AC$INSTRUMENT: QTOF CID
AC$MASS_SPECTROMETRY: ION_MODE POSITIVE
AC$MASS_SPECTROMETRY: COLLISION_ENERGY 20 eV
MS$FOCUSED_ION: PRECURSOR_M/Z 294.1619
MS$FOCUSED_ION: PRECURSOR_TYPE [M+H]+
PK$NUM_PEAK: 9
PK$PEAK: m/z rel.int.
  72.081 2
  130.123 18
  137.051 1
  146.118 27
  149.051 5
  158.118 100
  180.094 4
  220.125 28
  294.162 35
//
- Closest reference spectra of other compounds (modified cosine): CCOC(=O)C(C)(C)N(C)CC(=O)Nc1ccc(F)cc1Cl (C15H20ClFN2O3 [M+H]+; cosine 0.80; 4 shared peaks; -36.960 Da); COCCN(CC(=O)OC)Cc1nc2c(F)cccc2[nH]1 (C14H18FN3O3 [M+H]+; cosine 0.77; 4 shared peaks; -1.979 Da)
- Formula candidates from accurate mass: C8H20FN9S (-0.1 ppm), C12H21F2N3O3 (-1.6 ppm), C15H20FN3O2 (+2.3 ppm); 14 CHNOPSFCl formulas within 10 ppm
- Composition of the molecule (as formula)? C15H20FN3O2
- What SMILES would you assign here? CCOC(=O)C(C)(C)N(C)Cc1nc2c(F)cccc2[nH]1
